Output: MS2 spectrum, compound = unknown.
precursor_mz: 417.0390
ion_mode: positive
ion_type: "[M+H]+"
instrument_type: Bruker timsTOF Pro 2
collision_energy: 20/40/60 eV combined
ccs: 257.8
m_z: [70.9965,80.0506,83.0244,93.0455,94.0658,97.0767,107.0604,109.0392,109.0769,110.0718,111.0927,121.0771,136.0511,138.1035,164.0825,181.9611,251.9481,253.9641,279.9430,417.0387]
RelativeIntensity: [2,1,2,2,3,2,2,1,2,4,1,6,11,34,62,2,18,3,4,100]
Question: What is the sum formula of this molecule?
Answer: C18H17BrN4OS
Question: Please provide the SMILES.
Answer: Cn1nc2c(c1NC(=O)Cc1csc(-c3cccc(Br)c3)n1)CCC2
